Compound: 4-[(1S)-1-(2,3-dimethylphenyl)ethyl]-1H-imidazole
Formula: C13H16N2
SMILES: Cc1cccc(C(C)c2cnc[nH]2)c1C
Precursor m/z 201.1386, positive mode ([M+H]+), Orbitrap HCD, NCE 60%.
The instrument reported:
**abundant** 68.0492, 95.0602 [C5H7N2+]
**low abundance** 41.0385
